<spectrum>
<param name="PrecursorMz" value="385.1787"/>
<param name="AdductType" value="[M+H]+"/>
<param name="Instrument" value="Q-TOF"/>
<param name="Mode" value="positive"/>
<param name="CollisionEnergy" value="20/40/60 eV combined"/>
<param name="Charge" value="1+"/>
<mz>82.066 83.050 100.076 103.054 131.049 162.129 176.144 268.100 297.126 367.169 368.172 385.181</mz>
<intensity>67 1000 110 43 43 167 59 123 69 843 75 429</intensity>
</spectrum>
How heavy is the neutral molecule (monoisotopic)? 384.1719
Calculated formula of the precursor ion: C18H29N2O5S+
Which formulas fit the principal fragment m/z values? 367.169 C18H27N2O4S+; 268.100 C13H18NO3S+; 162.129 C11H16N+; 100.076 C5H10NO+; 83.050 C5H7O+
Assign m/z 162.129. C11H16N+
Neutral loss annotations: H2O (water) to 367.169
Neutral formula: C18H28N2O5S
Rings/DBs: 6
Substructures: amide, alcohol, sulfonamide, benzene ring
Best-matching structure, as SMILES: O1CCC(O)(CNC(=O)CCc2ccc(S(=O)(=O)N(CC)CC)cc2)C1
